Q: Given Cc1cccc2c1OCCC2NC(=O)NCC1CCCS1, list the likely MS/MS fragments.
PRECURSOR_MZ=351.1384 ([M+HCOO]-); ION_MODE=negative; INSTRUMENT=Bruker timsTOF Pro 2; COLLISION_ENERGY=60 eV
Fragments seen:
106.0415 → 182 "C7H6O-";
107.0492 → 999 "C7H7O-";
116.0529 → 186 "C5H10NS-";
132.0445 → 354 "C8H6NO-";
134.0589 → 84;
134.0625 → 71 "C8H8NO-";
162.0925 → 95 "C10H12NO-";
163.0956 → 147
